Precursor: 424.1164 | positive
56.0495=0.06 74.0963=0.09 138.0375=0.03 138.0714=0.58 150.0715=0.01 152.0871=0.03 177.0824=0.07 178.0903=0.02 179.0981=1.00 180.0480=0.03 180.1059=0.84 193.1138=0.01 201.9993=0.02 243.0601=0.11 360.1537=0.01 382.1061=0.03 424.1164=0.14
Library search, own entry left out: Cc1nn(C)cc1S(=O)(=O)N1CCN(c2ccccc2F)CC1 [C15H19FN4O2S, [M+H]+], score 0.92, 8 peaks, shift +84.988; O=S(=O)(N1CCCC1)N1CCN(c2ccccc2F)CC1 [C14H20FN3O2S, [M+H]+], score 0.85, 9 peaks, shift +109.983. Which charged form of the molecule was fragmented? [M+H]+. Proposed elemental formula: C19H22FN3O3S2. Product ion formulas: 179.0981 C10H12FN2+, 177.0824 C10H10FN2+, 138.0714 C8H9FN+, 74.0963 C4H12N+, 56.0495 C3H6N+. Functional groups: amide, aniline nitrogen, sulfonamide, benzene ring, piperazine, thiophene, aryl fluoride. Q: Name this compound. 1-(2-{[4-(2-FLUOROPHENYL)PIPERAZIN-1-YL]SULFONYL}-4H,5H,6H,7H-THIENO[3,2-C]PYRIDIN-5-YL)ETHAN-1-ONE. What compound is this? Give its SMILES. CC(=O)N1CCc2sc(S(=O)(=O)N3CCN(c4ccccc4F)CC3)cc2C1. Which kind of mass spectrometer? Orbitrap ID-X. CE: NCE 30%.
